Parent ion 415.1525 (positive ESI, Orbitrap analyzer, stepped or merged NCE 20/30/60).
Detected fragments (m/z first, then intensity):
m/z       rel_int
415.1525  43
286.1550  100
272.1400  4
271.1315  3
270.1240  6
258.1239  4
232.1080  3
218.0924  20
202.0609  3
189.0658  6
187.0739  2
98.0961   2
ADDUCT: [M+H]+
FORMULA: C21H23ClN4O3
SMILES: COc1cc2ncnc(N3CCC(COc4ccncc4Cl)CC3)c2cc1OC
